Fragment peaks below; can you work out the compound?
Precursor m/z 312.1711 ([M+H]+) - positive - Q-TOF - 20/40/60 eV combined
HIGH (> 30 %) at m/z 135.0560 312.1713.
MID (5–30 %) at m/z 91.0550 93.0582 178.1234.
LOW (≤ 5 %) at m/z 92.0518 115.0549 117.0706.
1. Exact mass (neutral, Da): 311.1634
2. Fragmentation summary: 178.1234 C11H16NO+; 135.0560 C7H7N2O+; 93.0582 C6H7N+
3. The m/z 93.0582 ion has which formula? C6H7N+
4. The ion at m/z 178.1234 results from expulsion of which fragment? C7H6N2O
5. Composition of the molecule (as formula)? C18H21N3O2
6. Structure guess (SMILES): O=C(NCc1cccnc1)N1CCOC(Cc2ccccc2)C1
7. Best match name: 2-benzyl-N-[(pyridin-3-yl)methyl]morpholine-4-carboxamide
